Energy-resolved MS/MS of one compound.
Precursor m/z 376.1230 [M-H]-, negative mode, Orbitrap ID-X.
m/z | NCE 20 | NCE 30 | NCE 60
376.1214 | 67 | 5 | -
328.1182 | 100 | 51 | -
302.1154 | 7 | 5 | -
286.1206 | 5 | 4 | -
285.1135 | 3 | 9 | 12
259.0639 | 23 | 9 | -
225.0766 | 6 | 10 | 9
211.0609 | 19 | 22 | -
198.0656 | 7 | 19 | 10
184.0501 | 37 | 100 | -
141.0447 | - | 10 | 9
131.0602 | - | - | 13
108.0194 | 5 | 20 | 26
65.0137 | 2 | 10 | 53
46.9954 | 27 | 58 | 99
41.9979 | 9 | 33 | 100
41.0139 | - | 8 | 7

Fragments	328.1182 C19H14N5O-, 285.1135 C18H13N4-, 225.0766 C12H9N4O-, 131.0602 C8H7N2-, 46.9954 CH3S-
Formula	C20H19N5OS
Smiles	c1(-c2noc(-c3c(SC)nn(Cc4ccccc4)c3N)n2)cccc(C)c1
